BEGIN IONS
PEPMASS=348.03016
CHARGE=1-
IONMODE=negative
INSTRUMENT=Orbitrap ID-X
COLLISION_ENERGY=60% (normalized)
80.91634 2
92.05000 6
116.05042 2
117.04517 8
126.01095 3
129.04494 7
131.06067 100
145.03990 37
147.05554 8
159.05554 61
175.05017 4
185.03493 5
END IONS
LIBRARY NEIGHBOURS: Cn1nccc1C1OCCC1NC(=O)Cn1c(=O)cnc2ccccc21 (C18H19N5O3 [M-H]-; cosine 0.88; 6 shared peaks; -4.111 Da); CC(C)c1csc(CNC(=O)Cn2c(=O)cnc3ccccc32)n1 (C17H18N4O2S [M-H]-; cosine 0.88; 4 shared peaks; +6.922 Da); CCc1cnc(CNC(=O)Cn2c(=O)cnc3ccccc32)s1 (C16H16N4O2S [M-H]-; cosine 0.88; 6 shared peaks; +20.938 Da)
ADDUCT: [M+Cl]-
FORMULA: C16H12ClN3O2
FRAGMENTS: 185.03493 C10H5N2O2-, 159.05554 C9H7N2O-, 147.05554 C8H7N2O-, 145.03990 C8H5N2O-, 131.06067 C8H7N2-, 129.04494 C8H5N2-, 117.04517 C7H5N2-, 92.05000 C6H6N-
RDBE: 12
SMILES: O=C(Cn1c(=O)cnc2ccccc21)Nc1ccc(Cl)cc1
